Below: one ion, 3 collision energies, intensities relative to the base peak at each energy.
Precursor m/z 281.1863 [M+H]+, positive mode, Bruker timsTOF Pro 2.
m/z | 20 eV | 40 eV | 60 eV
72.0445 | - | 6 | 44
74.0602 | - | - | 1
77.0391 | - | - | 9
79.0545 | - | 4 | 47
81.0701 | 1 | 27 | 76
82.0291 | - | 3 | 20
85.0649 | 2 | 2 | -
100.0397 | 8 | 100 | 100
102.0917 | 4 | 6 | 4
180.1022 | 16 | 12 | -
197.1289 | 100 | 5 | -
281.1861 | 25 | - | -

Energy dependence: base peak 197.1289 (C10H17N2O2+) at low CE -> 100.0397 (C4H6NO2+) at high CE.
Write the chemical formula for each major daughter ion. 197.1289 C10H17N2O2+, 180.1022 C10H14NO2+, 100.0397 C4H6NO2+, 82.0291 C4H4NO+, 81.0701 C6H9+, 79.0545 C6H7+, 72.0445 C3H6NO+. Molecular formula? C15H24N2O3. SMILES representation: CCCCC(=O)NC1CCC(N2C(=O)CCC2=O)CC1. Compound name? N-[4-(2,5-dioxopyrrolidin-1-yl)cyclohexyl]pentanamide.
